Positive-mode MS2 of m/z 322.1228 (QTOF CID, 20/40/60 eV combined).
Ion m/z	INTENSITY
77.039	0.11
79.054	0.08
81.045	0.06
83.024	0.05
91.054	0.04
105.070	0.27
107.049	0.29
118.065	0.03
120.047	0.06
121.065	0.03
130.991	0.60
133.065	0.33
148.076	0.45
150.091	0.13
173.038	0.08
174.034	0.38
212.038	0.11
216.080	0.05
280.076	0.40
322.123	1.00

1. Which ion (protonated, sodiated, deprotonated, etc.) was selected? [M+H]+
2. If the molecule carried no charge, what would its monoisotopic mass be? 321.1147
3. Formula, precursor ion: C15H20N3O3S+
4. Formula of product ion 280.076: C12H14N3O3S+
5. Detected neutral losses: C3H6 (propene) to 280.076
6. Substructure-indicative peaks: 91.054 = benzyl/tropylium; 77.039 = phenyl
7. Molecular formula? C15H19N3O3S
8. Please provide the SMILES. CC(C)n1cc(S(=O)(=O)N2CCOc3ccccc3C2)cn1
